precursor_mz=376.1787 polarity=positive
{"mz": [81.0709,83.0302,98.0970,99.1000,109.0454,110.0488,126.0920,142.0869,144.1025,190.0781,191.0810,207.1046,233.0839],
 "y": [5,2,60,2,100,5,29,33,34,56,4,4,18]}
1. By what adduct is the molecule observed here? [M+H]+
2. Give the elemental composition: C18H22FN5O3
3. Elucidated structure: CC1CC(C(=O)O)CN(C(=O)NCc2ncn(Cc3cccc(F)c3)n2)C1
4. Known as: 1-[({1-[(3-fluorophenyl)methyl]-1H-1,2,4-triazol-3-yl}methyl)carbamoyl]-5-methylpiperidine-3-carboxylic acid
5. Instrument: Bruker timsTOF Pro 2
6. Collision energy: 40 eV
7. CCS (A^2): 189.4
